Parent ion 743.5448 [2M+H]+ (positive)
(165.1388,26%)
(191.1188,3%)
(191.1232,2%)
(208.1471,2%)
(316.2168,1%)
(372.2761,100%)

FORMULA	C21H33N5O
PRECURSOR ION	C42H67N10O2+
RDBE	8
GROUPS	secondary amine, pyridine, morpholine, pyrazole
SMILES	CC1CN(c2ccc(CNC(C)c3cnn(C(C)(C)C)c3C)cn2)CCO1
INSTRUMENT	Bruker timsTOF Pro 2
COLLISION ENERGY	20 eV
CCS	274.8
